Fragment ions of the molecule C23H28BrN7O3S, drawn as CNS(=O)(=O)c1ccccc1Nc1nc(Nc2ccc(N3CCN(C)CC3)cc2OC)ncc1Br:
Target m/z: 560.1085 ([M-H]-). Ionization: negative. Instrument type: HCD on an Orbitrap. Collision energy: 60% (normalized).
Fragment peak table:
strong (>30%): 78.9184
medium (5-30%): 230.1167
weak (<5%): 141.0456 147.0559 231.1246 371.1616 373.1772 400.1881 451.0890 464.1511
